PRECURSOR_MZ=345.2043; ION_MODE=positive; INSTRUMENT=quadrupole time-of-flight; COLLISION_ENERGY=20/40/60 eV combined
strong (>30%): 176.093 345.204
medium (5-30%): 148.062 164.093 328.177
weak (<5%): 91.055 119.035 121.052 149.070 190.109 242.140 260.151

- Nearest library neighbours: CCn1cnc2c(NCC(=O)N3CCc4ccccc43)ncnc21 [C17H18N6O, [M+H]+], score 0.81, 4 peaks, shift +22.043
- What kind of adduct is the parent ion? [M+H]+
- What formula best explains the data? C17H24N6O2
- Annotate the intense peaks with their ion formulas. 328.177 C17H22N5O2+; 242.140 C13H16N5+; 176.093 C8H10N5+; 164.093 C7H10N5+; 148.062 C6H6N5+
- functional_groups: amide; piperidine; imidazole; pyrimidine
- Translate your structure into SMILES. C1(C2OCCC2C(N)=O)CCN(c2ncnc3c2ncn3CC)CC1
- Structure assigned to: (2R,3S)-2-[1-(9-ethyl-9H-purin-6-yl)piperidin-4-yl]oxolane-3-carboxamide
